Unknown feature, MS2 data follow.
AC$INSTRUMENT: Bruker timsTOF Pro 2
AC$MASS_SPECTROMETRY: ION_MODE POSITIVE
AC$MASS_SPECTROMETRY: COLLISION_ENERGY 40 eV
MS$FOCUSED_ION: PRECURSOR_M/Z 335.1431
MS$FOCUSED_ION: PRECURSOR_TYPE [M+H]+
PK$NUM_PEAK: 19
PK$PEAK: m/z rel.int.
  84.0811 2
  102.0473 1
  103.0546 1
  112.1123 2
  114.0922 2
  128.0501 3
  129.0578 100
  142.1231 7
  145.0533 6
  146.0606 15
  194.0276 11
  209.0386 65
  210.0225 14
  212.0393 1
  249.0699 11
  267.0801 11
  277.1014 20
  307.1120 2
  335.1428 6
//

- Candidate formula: C17H22N2O3S
- Structural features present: alcohol; sulfonamide; benzene ring; pyridine
- Resolved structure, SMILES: CC(CO)N(CC1CCC1)S(=O)(=O)c1cccc2ncccc12
- Assigned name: N-(cyclobutylmethyl)-N-(1-hydroxypropan-2-yl)quinoline-5-sulfonamide
